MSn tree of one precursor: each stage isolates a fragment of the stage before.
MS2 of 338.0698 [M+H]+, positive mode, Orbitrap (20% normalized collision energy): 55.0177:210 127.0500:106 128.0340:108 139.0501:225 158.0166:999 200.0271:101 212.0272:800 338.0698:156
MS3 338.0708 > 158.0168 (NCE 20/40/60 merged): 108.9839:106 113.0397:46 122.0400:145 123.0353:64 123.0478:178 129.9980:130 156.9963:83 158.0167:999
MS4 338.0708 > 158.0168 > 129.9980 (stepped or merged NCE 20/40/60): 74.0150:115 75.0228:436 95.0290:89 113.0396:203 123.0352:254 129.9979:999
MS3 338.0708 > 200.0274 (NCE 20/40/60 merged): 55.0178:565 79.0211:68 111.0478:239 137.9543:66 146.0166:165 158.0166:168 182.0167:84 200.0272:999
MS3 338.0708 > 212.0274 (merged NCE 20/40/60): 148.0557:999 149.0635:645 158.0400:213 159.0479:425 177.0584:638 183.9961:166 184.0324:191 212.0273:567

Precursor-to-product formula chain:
C15H14ClFN3O3+ -(C8H8N2O3)-> C7H6ClFN+ -(CH2N)-> C6H4ClF+
C15H14ClFN3O3+ -(C6H6N2O2)-> C9H8ClFNO+
C15H14ClFN3O3+ -(C5H6N2O2)-> C10H8ClFNO+
FORMULA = C15H13ClFN3O3
SMILES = C(=O)(Nc1ccc(F)c(Cl)c1)C1CN(C(=O)c2cc(C)on2)C1
